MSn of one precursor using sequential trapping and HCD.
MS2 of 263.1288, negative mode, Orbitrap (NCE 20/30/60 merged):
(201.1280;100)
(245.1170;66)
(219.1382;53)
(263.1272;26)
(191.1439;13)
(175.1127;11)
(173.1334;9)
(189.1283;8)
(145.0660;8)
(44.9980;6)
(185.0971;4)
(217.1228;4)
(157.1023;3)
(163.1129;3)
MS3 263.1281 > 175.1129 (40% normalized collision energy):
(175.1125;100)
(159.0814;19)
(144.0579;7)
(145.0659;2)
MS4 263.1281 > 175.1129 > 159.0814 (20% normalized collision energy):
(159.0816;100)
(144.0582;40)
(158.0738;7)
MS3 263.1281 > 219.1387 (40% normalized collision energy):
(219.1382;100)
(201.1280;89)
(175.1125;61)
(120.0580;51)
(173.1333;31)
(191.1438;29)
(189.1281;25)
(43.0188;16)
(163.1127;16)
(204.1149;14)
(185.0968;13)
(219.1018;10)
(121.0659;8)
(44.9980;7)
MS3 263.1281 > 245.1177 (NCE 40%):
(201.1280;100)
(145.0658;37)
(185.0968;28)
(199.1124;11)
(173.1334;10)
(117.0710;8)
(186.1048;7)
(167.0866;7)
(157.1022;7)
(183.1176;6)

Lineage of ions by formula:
C15H19O4- -(C3H4O3)-> C12H15O- -(CH4)-> C11H11O-
C15H19O4- -(CO2)-> C14H19O2-
C15H19O4- -(H2O)-> C15H17O3-
{"adduct": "[M-H]-", "formula": "C15H20O4", "class": "Terpene lactones", "smiles": "CC1=C2CC(C)(C)CC2C(O)C2=C(C1)C(=O)OC2O", "name": "Blennin B", "reported_from": "Lactarius blennius"}
